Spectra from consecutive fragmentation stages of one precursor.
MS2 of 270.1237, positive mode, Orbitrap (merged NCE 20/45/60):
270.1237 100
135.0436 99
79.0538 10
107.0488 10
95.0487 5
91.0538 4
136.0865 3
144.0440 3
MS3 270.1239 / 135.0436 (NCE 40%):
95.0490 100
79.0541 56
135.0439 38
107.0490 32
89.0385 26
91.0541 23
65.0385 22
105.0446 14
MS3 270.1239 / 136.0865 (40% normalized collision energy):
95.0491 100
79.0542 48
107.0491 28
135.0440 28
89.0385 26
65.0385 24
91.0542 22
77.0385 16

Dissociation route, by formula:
C15H16N3O2+, minus C7H9N3 gives C8H7O2+
C15H16N3O2+, minus C8H6O2 gives C7H10N3+
- Ion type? [M+H]+
- Formula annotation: C15H15N3O2
- Write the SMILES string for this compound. c1nc2c(c(NCc3cccc(C(=O)O)c3)n1)CCC2
